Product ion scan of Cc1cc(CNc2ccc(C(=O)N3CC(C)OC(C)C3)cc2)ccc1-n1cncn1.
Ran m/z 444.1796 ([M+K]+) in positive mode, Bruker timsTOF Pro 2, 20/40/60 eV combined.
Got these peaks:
115.110=0.05
130.050=0.05
158.097=1.00
182.018=0.42
189.114=0.98
284.176=0.11
316.116=0.06
330.126=0.60
332.022=0.06
404.103=0.06
Collision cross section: 207.8
